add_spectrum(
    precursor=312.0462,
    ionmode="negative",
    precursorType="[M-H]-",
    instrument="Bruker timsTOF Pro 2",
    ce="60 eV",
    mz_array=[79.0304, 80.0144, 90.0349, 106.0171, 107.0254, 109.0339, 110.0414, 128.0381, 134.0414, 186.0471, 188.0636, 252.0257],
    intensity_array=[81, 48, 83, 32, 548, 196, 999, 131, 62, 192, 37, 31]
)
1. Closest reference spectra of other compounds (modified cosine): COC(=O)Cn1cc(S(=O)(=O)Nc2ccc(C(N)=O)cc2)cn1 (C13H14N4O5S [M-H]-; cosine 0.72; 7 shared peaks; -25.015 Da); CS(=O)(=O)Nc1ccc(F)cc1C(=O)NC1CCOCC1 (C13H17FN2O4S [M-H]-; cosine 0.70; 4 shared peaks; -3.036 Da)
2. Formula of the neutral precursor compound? C12H12FN3O4S
3. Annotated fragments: 252.0257 C10H7FN3O2S-; 110.0414 C6H5FN-; 107.0254 C5H3N2O-; 106.0171 C5H2N2O-; 90.0349 C6H4N-; 79.0304 C4H3N2-
4. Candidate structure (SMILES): COC(=O)Cn1cc(S(=O)(=O)Nc2ccc(F)cc2)cn1
